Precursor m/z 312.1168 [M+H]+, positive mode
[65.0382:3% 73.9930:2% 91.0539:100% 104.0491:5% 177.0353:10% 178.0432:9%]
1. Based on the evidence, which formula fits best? C17H17N3OS
2. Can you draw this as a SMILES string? OCCn1c(SCc2ccccc2)nnc1-c1ccccc1
3. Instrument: Orbitrap ID-X
4. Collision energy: NCE 60%
